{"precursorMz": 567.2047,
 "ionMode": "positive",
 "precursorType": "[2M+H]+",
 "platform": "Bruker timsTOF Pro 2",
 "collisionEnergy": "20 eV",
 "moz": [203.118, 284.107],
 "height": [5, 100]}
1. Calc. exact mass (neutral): 283.0991
2. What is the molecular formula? C12H17N3O3S
3. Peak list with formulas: 284.107 C12H18N3O3S+, 203.118 C12H15N2O+
4. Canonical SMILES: c1cc(CS(N)(=O)=O)ccc1CNC(=O)N1CCC1
